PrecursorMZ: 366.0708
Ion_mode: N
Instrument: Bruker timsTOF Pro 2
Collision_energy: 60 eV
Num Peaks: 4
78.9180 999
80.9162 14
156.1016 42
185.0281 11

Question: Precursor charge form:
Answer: [M-H]-
Question: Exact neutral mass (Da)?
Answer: 367.0783
Question: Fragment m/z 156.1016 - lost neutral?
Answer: C9H7BrO
Question: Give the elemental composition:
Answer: C17H22BrNO3
Question: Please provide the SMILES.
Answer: O=C(O)CCC1CCCN(C(=O)CCc2ccccc2Br)C1
